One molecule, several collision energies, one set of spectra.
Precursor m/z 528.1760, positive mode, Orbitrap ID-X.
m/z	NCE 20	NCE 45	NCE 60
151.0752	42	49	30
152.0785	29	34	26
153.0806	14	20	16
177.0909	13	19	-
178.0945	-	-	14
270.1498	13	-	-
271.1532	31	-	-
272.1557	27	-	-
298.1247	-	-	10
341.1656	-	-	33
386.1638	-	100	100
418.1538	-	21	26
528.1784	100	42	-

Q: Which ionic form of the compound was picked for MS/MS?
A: [M]+
Q: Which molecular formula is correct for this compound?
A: C29H26N3O7+
Q: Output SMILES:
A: CN(C)c1ccc2c(-c3ccc(C(=O)ON4C(=O)CCC4=O)cc3C(=O)O)c3ccc(=[N+](C)C)cc-3oc2c1
